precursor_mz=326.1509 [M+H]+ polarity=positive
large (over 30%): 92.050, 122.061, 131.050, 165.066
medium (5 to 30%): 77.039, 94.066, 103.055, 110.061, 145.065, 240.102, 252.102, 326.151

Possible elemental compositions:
C18H19N3O3 (+3.0 ppm), C10H20F5N3O3 (+3.5 ppm), C16H16FN7 (-4.6 ppm), C12H20N7O2P (+6.2 ppm), C18H22ClF2N (+8.4 ppm); 37 CHNOPSFCl formulas within 10 ppm
So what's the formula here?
C18H19N3O3
Candidate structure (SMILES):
c12ccccc1cc(CN(C)C(=O)NCc1cccnc1OC)o2
Identified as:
3-[(1-benzofuran-2-yl)methyl]-1-[(2-methoxypyridin-3-yl)methyl]-3-methylurea
MS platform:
Bruker timsTOF Pro 2
Collision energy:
20/40/60 eV combined
CCS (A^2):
175.5
